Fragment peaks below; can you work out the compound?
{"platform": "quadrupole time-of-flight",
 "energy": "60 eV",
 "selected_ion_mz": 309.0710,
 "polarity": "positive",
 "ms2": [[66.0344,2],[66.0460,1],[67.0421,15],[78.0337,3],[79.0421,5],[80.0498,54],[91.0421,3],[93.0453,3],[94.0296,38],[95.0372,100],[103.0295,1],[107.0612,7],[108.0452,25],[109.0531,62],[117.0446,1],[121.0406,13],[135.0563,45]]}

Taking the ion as [M+H]+, the neutral mass is 309.0710 - 1.0073 = 308.0637 Da.
Of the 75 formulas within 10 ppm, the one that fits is C14H13FN2O3S (+2.1 ppm, RDBE 9).
Assigned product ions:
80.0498 C5H6N+, loss of C9H8FNO3S
79.0421 C5H5N+, loss of C9H9FNO3S
78.0337 C5H4N+, loss of C9H10FNO3S
67.0421 C4H5N+, loss of C10H9FNO3S
So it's Cc1ccc(F)cc1S(=O)(=O)N1CCOc2ncccc21, which fits C14H13FN2O3S.
